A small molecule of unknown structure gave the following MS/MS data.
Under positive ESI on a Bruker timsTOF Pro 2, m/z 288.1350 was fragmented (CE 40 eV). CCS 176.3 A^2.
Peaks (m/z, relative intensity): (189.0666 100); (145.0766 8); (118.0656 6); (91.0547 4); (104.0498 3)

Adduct [M+H]+ -> M = 288.1350 - 1.0073 = 287.1277 Da
Neutral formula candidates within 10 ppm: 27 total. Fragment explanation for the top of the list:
C8H17N9OS +0.2 ppm, 94%
C15H17N3O3 +2.5 ppm, 100%
C13H22NO4P -3.2 ppm, 100%
C9H18N7O2P +6.1 ppm, 100%
C8H14FN9O2 +7.9 ppm, 100%
Fragment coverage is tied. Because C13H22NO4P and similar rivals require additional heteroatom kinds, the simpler C15H17N3O3 is chosen (+2.5 ppm; RDBE 9).
Reading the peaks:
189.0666 C10H9N2O2+, loss of C5H9NO
145.0766 C9H9N2+, loss of C6H9NO3
The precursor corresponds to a C15H17N3O3 species with structure CC(=O)NCC(C)OC(=O)c1ccc(-n2ccnc2)cc1.
Can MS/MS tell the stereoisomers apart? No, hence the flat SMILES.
